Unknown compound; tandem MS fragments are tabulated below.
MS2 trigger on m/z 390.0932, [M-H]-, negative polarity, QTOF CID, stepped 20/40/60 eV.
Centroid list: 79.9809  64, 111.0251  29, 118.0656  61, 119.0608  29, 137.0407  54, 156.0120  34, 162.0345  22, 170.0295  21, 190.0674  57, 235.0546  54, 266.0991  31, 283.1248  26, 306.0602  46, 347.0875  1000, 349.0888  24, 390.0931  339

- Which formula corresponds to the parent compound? C18H18FN3O4S
- Proposed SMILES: CC12CC(NC(=O)N1Cc1ccc(S(N)(=O)=O)cc1)c1cc(F)ccc1O2
